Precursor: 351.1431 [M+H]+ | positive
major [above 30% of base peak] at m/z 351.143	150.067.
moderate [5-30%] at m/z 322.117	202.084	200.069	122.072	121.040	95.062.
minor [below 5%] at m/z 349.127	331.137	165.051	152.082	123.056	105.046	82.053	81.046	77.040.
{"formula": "C17H17F3N4O", "fragments": "200.069 C10H9F3N+, 150.067 C7H8N3O+, 121.040 C6H5N2O+", "groups": "amide; secondary amine; benzene ring; pyrazole; trifluoromethyl", "smiles": "O=C(c1[nH]nc2c1CNCC2)N1CCc2cc(C(F)(F)F)ccc2C1", "instrument": "Bruker timsTOF Pro 2", "collision_energy": "20/40/60 eV combined", "ccs": "206.9"}
